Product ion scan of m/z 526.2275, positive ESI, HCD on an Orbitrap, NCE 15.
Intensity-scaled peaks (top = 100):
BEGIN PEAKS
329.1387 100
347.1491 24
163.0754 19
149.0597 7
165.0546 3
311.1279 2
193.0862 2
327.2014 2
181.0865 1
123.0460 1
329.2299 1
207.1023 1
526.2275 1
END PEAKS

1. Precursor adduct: [M+NH4]+
2. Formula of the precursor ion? C25H36NO11+
3. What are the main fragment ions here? 347.1491 C19H23O6+; 329.1387 C19H21O5+; 165.0546 C9H9O3+; 163.0754 C10H11O2+; 149.0597 C9H9O2+
4. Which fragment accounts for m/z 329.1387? C19H21O5+
5. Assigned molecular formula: C25H32O11
6. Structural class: Phenylpropanoids and polyketides > Diarylheptanoids > Linear diarylheptanoids
7. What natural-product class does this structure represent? Shikimates and Phenylpropanoids > Diarylheptanoids > Linear diarylheptanoids
8. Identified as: Hirsutanonol5-O-glucoside
9. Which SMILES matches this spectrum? O=C(CCc1ccc(O)c(O)c1)CC(CCc1ccc(O)c(O)c1)OC1OC(CO)C(O)C(O)C1O
10. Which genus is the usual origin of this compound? Alnus
